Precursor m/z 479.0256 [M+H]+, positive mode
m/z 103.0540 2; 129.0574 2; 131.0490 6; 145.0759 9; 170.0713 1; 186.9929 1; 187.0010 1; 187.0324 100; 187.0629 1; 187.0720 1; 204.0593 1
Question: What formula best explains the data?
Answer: C21H17Cl3N4OS
Question: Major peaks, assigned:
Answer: 187.0324 C10H7N2S+, 145.0759 C9H9N2+, 131.0490 C9H7O+
Question: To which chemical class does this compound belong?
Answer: Cinnamic acid amides
Question: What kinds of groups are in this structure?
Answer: amide; aniline nitrogen; benzene ring; pyridine
Question: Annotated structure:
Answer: O=C(C=Cc1ccccc1)NC(NC(=S)Nc1cccc2cccnc12)C(Cl)(Cl)Cl
Question: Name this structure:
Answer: salubrinal
Question: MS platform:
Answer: Orbitrap ID-X
Question: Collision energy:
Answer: NCE 15/20/60 merged
